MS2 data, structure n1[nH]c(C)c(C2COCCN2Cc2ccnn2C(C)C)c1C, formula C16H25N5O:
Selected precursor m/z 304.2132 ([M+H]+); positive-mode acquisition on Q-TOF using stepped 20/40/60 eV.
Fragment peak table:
STRONG at m/z 109.077 [C6H9N2+], 304.214 [C16H26N5O+], 123.092 [C7H11N2+].
MEDIUM at m/z 81.045 [C4H5N2+], 208.145 [C11H18N3O+], 262.167 [C13H20N5O+], 181.122 [C9H15N3O+], 124.091, 194.129 [C10H16N3O+], 150.103 [C8H12N3+], 139.087 [C7H11N2O+], 182.129 [C9H16N3O+], 201.114 [C11H13N4+].
WEAK at m/z 68.050 [C4H6N+], 111.093 [C6H11N2+], 69.045 [C3H5N2+].
